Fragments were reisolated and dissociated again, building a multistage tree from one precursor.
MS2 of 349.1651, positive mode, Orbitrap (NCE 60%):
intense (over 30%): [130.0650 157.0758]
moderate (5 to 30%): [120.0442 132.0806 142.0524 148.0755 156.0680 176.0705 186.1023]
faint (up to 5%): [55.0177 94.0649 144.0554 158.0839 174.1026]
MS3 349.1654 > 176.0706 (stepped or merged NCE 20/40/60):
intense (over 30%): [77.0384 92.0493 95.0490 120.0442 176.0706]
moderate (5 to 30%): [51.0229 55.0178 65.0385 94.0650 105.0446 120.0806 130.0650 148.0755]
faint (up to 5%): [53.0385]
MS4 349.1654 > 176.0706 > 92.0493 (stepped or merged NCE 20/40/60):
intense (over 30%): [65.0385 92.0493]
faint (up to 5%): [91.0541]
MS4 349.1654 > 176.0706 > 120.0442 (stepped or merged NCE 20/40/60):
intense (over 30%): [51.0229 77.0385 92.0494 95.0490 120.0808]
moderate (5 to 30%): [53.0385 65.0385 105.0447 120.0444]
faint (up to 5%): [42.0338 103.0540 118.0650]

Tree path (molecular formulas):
C20H21N4O2+ -(C10H11N3)-> C10H10NO2+ -(C4H4O2)-> C6H6N+
C20H21N4O2+ -(C10H11N3)-> C10H10NO2+ -(C3H4O)-> C7H6NO+
Adduct: [M+H]+
Formula: C20H20N4O2
Smiles: c1ccc2c(C=NNC(=O)CCC(=O)Nc3ccccc3)c(C)[nH]c2c1
